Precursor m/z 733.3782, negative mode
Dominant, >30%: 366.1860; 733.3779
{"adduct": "[2M-H]-", "formula": "C18H29N3O3S", "fragments": "366.1860 C18H28N3O3S-", "instrument": "Bruker timsTOF Pro 2", "collision_energy": "20 eV", "ccs": "266.5"}
